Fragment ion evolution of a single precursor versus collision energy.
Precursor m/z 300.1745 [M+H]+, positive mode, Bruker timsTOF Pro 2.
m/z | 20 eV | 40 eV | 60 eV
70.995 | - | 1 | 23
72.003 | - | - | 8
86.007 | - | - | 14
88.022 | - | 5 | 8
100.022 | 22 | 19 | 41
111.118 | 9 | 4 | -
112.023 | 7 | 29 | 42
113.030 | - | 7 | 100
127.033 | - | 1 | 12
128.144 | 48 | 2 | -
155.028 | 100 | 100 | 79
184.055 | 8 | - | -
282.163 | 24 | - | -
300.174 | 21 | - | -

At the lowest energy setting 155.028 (C6H7N2OS+) is the base peak; at the highest, 113.030 (C5H7NS+) is.
Fragment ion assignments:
282.163 C14H24N3OS+, 155.028 C6H7N2OS+, 128.144 C8H18N+, 127.033 C5H7N2S+, 113.030 C5H7NS+, 112.023 C5H6NS+, 100.022 C4H6NS+, 86.007 C3H4NS+
Elemental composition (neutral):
C14H25N3O2S
What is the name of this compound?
3-(3-hydroxy-2,2,4-trimethylpentyl)-1-[(2-methyl-1,3-thiazol-5-yl)methyl]urea
Please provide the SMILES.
Cc1ncc(CNC(=O)NCC(C)(C)C(O)C(C)C)s1
